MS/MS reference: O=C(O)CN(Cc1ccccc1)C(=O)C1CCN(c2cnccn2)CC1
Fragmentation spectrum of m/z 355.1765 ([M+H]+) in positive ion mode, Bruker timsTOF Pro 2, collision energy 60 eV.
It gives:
79.0299 250
80.0508 42
81.0449 174
82.0532 40
82.0658 151
91.0547 901
93.0577 43
96.0564 48
107.0614 76
108.0563 999
119.0616 61
120.0561 51
122.0710 55
128.0709 43
134.0723 524
145.0764 54
146.0720 57
160.0874 73
162.1031 177
172.0867 83
CCS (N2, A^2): 183.8
